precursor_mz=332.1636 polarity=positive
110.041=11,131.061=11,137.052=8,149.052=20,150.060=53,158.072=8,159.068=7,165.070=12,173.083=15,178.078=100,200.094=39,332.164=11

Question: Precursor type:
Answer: [M+H]+
Question: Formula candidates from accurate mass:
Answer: C15H18FN7O (+1.9 ppm), C20H20F3N (+4.6 ppm), C14H25F4NOS (-9.0 ppm); 44 CHNOPSFCl formulas within 10 ppm
Question: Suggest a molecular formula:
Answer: C15H18FN7O
Question: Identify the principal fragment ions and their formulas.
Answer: 178.078 C9H9FN3+; 110.041 C6H5FN+
Question: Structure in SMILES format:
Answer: Cc1nnnn1-c1cc(NCc2noc(CC(C)C)n2)ccc1F
Question: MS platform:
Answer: Bruker timsTOF Pro 2
Question: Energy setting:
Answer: stepped 20/40/60 eV
Question: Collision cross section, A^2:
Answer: 183.6
